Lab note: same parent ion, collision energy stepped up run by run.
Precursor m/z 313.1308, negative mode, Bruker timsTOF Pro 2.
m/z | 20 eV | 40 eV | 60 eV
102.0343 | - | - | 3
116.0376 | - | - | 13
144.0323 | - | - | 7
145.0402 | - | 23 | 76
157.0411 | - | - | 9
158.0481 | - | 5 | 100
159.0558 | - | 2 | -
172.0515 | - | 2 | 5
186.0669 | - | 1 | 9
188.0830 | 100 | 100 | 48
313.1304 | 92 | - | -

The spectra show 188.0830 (C10H10N3O-) as the strongest signal at low energy, with 158.0481 (C9H6N2O-) taking its place at high energy.
Determine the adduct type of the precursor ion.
[M-H]-
Fragmentation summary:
188.0830 C10H10N3O-, 158.0481 C9H6N2O-, 145.0402 C8H5N2O-, 116.0376 C7H4N2-
Molecular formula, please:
C16H18N4O3
Library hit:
N,1-dimethyl-5-oxo-N-[(4-oxo-3,4-dihydroquinazolin-2-yl)methyl]pyrrolidine-3-carboxamide
Please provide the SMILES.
n1c(CN(C)C(=O)C2CC(=O)N(C)C2)[nH]c(=O)c2ccccc12
